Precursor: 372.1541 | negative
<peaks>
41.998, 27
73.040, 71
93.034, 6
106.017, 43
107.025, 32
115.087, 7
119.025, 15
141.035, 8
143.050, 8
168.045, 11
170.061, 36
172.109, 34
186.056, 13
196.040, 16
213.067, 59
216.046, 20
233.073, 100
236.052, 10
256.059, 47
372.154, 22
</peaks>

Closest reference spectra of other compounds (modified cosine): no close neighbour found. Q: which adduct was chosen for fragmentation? [M-H]-. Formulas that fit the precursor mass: C17H22F3N3O3 (+0.1 ppm), C21H25FNO2P (+1.8 ppm), C14H24ClN7O3 (-4.1 ppm), C25H24ClN (+4.4 ppm), C17H25ClF5N (+4.8 ppm); 41 CHNOPSFCl formulas within 5 ppm. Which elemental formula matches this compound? C17H22F3N3O3. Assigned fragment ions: 256.059 C12H9F3NO2-, 233.073 C12H10FN2O2-, 213.067 C12H9N2O2-, 172.109 C7H14N3O2-, 170.061 C11H8NO-, 107.025 C5H3N2O-, 106.017 C5H2N2O-, 73.040 C2H5N2O-. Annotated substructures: amide; imide; secondary amine; urea; benzene ring; trifluoromethyl. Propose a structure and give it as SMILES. CC(C)(C)NC(=O)NC(=O)CNC1Cc2ccccc2OC1C(F)(F)F. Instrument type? Orbitrap ID-X, MSn scans merged into one pseudo-MS2. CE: stepped or merged NCE 20/30/40/60.
